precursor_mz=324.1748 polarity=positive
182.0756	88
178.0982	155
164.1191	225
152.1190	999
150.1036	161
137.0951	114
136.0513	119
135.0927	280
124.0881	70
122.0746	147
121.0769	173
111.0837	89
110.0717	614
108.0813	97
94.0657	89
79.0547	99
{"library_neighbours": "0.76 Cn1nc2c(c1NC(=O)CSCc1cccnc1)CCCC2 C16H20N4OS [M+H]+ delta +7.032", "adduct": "[M+H]+", "formula": "C16H25N3O2S", "groups": "amide; thioether; pyrazole", "name": "N-(2-methyl-4,5,6,7-tetrahydro-2H-indazol-3-yl)-2-{[(oxan-2-yl)methyl]sulfanyl}acetamide", "smiles": "Cn1nc2c(c1NC(=O)CSCC1CCCCO1)CCCC2", "instrument": "Bruker timsTOF Pro 2", "collision_energy": "60 eV", "ccs": "177.8"}
